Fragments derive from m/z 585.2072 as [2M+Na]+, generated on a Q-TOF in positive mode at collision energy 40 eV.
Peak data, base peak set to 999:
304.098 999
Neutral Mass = 281.1086
Formula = C14H19NO3S
Fragments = 304.098 C14H19NNaO3S+
